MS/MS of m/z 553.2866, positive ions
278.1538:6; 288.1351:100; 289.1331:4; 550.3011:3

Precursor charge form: [2M+Na]+
Assigned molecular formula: C15H20FNO2
Precursor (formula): C30H40F2N2NaO4+
MS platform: Bruker timsTOF Pro 2
Energy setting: 20 eV
Collision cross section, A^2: 235.8
